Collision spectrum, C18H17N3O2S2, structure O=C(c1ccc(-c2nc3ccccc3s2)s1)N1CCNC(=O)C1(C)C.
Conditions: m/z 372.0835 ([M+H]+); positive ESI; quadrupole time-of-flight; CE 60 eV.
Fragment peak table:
243.989 [42] [C12H6NOS2+] / 218.009 [6] [C11H8NS2+] / 215.994 [100] [C11H6NS2+] / 173.030 [5] [C10H7NS+] / 172.022 [20] [C10H6NS+] / 109.011 [3]
Ion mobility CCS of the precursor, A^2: 191.4
